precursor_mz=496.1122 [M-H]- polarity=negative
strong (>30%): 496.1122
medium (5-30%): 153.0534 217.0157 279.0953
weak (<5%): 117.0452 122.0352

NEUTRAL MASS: 497.1191
FORMULA: C23H23N5O4S2
SMILES: CCc1ccc(-c2csc(Nc3ccc(S(=O)(=O)Nc4cc(OC)nc(OC)n4)cc3)n2)cc1
INSTRUMENT: Orbitrap ID-X
COLLISION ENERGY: NCE 20%
